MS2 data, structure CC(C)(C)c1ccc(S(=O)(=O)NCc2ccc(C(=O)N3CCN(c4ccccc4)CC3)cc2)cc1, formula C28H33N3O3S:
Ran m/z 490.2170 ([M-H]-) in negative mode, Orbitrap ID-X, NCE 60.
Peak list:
63.9618 43 <O2S->; 64.9696 95 <HO2S->; 118.0657 4 <C8H8N->; 121.0288 7; 147.1048 3 <C10H13N->; 149.0964 9; 181.0685 2 <C10H13OS->; 197.0632 100 <C10H13O2S->; 265.1336 25 <C17H17N2O->; 490.2166 7 <C28H32N3O3S->
